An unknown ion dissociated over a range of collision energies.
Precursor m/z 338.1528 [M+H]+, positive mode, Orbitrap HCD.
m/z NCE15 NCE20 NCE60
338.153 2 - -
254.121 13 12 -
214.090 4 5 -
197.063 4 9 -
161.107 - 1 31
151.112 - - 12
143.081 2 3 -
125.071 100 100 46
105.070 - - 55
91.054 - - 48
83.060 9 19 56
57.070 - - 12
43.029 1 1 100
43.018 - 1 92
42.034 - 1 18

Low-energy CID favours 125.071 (C6H9N2O+), whereas high-energy CID favours 43.029 (CH3N2+).
1. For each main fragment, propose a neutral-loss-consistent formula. 254.121 C13H20NO2S+, 125.071 C6H9N2O+, 83.060 C4H7N2+, 57.070 C4H9+, 43.029 CH3N2+
2. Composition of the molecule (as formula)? C16H23N3O3S
3. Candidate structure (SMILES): Cc1nc(C(C)(C)NS(=O)(=O)c2ccc(C(C)(C)C)cc2)no1
